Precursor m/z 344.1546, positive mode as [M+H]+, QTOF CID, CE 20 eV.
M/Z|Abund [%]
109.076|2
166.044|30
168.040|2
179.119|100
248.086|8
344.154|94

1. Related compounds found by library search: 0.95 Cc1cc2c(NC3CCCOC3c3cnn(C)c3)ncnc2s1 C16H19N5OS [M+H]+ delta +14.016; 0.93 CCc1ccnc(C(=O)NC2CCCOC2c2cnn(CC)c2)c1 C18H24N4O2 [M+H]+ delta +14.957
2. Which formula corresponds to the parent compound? C17H21N5OS
3. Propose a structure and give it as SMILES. CCn1cc(C2OCCCC2Nc2ncnc3sc(C)cc23)cn1
